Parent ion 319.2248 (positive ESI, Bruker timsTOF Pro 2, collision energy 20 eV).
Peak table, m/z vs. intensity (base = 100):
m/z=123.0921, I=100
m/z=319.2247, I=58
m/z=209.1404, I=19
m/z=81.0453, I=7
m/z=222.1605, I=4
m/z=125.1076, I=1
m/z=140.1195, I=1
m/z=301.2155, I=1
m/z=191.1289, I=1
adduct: [M+H]+
neutral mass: 318.2168
precursor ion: C16H27N6O+
fragments: 209.1404 C10H17N4O+, 123.0921 C7H11N2+, 81.0453 C4H5N2+
formula: C16H26N6O
rdbe: 7
groups: alcohol; tertiary amine; piperidine; imidazole
smiles: CC(C)n1cncc1CN1CCCC(O)(Cc2nncn2C)C1
